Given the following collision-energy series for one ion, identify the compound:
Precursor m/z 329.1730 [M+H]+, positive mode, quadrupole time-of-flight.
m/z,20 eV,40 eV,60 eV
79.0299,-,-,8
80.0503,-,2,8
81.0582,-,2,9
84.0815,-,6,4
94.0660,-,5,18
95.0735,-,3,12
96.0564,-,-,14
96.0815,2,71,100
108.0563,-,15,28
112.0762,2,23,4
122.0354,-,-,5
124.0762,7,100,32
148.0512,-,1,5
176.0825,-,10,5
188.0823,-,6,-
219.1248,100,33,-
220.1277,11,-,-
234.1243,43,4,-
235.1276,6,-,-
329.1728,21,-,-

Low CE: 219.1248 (C11H15N4O+) most intense. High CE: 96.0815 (C6H10N+) most intense.
Top-ranked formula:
C16H20N6O2
Enter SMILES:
O=C(Nc1ncccn1)C1CCN(Cc2noc(C3CC3)n2)CC1
